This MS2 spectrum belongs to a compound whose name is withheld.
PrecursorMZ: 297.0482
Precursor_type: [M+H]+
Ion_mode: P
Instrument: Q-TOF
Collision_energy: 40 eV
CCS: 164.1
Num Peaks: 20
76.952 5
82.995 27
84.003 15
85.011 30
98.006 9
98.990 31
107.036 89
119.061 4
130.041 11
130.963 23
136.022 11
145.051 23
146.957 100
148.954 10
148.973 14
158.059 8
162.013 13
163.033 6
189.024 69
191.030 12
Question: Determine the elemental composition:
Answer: C11H12N4O2S2
Question: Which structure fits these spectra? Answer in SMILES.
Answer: CC(C)n1cc(C#N)c(NS(=O)(=O)c2cccs2)n1
